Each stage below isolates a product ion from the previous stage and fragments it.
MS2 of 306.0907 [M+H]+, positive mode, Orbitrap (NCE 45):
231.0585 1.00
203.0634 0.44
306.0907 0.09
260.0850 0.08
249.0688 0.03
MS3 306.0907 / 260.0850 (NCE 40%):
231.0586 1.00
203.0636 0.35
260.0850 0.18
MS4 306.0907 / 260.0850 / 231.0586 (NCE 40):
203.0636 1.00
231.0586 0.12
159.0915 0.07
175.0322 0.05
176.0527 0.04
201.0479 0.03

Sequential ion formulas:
C14H16N3O3S+, minus CH2O2 gives C13H14N3OS+, minus CH3N gives C12H11N2OS+
Formula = C14H15N3O3S
Smiles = Nc1c(C(=O)NCC(=O)O)sc2nc3c(cc12)CCCC3
